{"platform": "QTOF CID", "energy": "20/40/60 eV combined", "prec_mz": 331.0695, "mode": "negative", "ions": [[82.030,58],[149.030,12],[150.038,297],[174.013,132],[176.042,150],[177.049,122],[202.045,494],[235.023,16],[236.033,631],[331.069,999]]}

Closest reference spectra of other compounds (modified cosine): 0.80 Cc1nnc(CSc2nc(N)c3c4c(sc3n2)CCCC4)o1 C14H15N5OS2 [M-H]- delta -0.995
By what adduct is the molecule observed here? [M-H]-
Formula: C15H16N4OS2
Which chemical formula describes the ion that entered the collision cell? C15H15N4OS2-
Canonical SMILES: c1(C)cc(CSc2nc(N)c3c4c(sc3n2)CCCC4)no1
